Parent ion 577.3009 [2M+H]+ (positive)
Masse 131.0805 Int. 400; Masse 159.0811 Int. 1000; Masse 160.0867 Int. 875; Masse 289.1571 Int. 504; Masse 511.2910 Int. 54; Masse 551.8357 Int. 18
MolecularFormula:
C16H20N2O3
Formula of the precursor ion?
C32H41N4O6+
Rings/DBs:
8
SMILES:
Cc1c(C(C)NC(=O)C2CC(O)CN2)oc2ccccc12
Which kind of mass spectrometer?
Bruker timsTOF Pro 2
Energy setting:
40 eV
CCS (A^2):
221.7
